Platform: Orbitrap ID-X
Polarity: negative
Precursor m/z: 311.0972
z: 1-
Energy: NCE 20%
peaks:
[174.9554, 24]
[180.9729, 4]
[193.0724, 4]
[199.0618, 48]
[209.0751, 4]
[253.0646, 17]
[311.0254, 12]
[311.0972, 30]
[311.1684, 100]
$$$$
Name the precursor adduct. [M-H]-. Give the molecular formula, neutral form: C16H16N4OS. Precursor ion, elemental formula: C16H15N4OS-. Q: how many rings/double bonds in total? 11. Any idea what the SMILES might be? Cc1cc(C(=O)NCc2ccc(-n3ccnc3)nc2)sc1C.
